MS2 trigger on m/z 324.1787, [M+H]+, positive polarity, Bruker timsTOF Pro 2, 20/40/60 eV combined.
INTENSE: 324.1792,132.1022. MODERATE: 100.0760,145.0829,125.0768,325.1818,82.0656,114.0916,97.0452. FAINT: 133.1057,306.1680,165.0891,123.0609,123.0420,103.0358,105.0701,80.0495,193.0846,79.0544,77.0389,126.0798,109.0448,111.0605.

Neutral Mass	323.1708
Precursor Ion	C15H25F3NO3+
Fragments	306.1680 C15H23F3NO2+; 165.0891 C8H12F3+; 145.0829 C8H11F2+; 132.1022 C6H14NO2+; 114.0916 C6H12NO+; 100.0760 C5H10NO+; 97.0452 C6H6F+; 82.0656 C5H8N+
Neutral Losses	H2O (water) to 306.1680
Formula	C15H24F3NO3
Rdbe	3
Groups	amide; alcohol; methoxy; pyrrolidine; trifluoromethyl
Smiles	C1(CO)CC(OC)CN1C(=O)CC1CCC(C(F)(F)F)CC1
